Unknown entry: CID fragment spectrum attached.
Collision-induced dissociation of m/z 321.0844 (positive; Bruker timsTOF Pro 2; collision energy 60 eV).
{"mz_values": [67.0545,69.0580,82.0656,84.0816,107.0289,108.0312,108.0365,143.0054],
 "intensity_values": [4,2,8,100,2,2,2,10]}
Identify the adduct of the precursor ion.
[M+H]+
Give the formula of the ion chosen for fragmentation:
C13H19ClFN2O2S+
Formula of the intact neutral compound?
C13H18ClFN2O2S
RDB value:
5
Functional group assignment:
secondary amine, sulfonamide, benzene ring, piperidine, aryl fluoride, aryl chloride
Propose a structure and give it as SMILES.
Cc1cc(S(=O)(=O)N(C)C2CCNCC2)c(Cl)cc1F
